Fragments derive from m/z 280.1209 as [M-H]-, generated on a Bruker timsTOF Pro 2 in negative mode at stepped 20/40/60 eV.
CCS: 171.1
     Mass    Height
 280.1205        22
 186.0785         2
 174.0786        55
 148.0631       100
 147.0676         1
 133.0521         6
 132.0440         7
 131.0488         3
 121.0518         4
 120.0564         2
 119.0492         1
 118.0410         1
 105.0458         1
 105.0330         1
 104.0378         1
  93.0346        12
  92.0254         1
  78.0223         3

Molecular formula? C15H15N5O
Structure, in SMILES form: Cc1nnc2ccc(NCC3Cc4ccccc4O3)nn12
